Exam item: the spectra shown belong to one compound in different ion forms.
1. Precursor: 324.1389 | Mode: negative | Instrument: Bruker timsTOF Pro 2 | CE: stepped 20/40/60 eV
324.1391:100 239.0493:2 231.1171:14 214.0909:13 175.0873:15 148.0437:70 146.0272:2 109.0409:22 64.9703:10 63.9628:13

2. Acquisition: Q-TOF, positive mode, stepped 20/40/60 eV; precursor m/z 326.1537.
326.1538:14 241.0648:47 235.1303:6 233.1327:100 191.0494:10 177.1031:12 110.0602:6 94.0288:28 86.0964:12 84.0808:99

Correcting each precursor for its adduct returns 325.1462 from 324.1389 as [M-H]-, 325.1464 from 326.1537 as [M+H]+.
Question: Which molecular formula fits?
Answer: C15H23N3O3S
Question: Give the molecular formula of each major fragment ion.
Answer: from the [M+H]+ precursor, 241.0648 C10H13N2O3S+, 233.1327 C10H21N2O2S+, 94.0288 C5H4NO+, 86.0964 C5H12N+, 84.0808 C5H10N+
Question: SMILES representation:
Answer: O=C(c1ccc[nH]1)N1CCCC(S(=O)(=O)NC2CCCC2)C1
